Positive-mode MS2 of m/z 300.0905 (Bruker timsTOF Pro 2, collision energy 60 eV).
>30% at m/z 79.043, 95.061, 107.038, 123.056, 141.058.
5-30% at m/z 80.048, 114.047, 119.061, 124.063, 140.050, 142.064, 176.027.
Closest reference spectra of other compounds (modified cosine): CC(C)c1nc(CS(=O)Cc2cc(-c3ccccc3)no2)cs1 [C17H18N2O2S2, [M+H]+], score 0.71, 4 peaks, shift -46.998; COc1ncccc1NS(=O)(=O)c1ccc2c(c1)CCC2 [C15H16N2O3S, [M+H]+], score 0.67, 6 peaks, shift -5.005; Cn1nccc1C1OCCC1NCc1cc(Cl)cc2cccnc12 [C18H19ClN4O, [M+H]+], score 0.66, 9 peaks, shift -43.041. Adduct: [M+H]+. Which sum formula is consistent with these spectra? C16H14ClN3O. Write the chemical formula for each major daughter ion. 176.027 C10H7ClN+; 141.058 C10H7N+; 123.056 C6H7N2O+; 95.061 C5H7N2+; 79.043 C5H5N+. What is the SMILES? OCc1ccncc1NCc1cc(Cl)cc2cccnc12.
